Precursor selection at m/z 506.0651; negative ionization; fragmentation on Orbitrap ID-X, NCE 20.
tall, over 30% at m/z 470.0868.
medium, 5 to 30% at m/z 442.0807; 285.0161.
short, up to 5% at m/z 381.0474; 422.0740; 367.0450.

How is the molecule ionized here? [M+Cl]-. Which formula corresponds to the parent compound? C17H19F2N7O3S2. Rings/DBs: 11. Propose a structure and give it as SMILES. Cc1nc(NC(=O)NCCc2nnn(CCF)n2)sc1-c1ccc(S(C)(=O)=O)c(F)c1. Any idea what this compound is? NVP-QAV-572.
